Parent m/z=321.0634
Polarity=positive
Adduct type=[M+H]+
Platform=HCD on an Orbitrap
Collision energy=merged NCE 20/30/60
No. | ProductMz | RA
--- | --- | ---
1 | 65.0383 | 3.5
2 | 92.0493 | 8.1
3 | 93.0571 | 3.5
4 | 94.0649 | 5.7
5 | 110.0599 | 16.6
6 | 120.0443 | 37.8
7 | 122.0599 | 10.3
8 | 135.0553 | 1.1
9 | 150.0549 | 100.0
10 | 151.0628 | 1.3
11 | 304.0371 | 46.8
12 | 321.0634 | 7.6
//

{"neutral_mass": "320.0564", "precursor_ion": "C15H14ClN2O4+", "neutral_losses": "H3N (ammonia) to 304.0371", "formula": "C15H13ClN2O4", "rdbe": "10", "smiles": "COC(=O)c1cccnc1COc1ccc(Cl)cc1C(N)=O"}
